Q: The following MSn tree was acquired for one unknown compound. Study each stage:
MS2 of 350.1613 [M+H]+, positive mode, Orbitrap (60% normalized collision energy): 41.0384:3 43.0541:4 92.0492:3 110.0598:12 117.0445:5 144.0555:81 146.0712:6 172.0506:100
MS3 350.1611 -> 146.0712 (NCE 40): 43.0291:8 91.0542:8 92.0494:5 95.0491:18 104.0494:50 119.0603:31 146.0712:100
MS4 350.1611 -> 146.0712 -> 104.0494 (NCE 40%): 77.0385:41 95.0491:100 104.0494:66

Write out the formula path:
C19H20N5O2+ -(C11H12N2O2)-> C8H8N3+ -(CH2N2)-> C7H6N+
Q: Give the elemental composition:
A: C19H19N5O2
Q: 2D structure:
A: CC(C)C(=O)Nc1cccc(NC(=O)c2cccc(-c3ncn[nH]3)c2)c1
